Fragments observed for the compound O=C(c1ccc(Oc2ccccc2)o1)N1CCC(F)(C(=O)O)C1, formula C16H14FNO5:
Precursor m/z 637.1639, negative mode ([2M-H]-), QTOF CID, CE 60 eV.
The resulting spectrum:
MZ|Rel. Int.|ion
65.0031|51.3|C4HO-
93.0327|14.5|C6H5O-
93.0361|11.2|C3H6FO2-
160.0410|23.7|C6H7FNO3-
254.0840|100.0|
